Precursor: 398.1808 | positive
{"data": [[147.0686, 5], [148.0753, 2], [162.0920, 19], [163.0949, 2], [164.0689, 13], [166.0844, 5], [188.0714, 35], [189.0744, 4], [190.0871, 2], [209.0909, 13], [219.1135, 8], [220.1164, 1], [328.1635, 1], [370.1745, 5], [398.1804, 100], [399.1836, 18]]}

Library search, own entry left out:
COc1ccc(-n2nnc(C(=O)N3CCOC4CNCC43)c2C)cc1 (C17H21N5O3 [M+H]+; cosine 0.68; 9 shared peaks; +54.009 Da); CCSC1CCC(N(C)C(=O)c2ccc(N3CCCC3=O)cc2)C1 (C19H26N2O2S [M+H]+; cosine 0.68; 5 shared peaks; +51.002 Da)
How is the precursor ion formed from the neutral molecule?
[M+H]+
Possible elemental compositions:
C12H28Cl2F3N7 (0.0 ppm), C10H24ClF4N9O (+1.7 ppm), C18H22F3N5O2 (+2.4 ppm), C16H33ClN3O2PS (+3.9 ppm); 91 CHNOPSFCl formulas within 10 ppm
Suggest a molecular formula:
C18H22F3N5O2
Label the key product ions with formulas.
209.0909 C8H12F3N2O+, 166.0844 C7H11F3N+, 164.0689 C7H9F3N+
Notes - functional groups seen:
amide; methoxy; tertiary amine; benzene ring; pyrrolidine; trifluoromethyl
Proposed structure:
COc1ccc(-n2nnc(C(=O)NCC3CCN(CC(F)(F)F)C3)c2C)cc1
MS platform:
Bruker timsTOF Pro 2
Which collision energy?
20 eV
CCS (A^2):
194.8
